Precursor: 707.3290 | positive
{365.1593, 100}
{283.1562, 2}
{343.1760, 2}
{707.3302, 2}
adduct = [2M+Na]+
formula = C18H22N4O3
fragments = 365.1593 C18H22N4NaO3+
smiles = COC(=O)C1(NC(=O)c2nn(-c3ccccc3)nc2C)CCCCC1
instrument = Bruker timsTOF Pro 2
collision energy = stepped 20/40/60 eV
ccs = 277.8
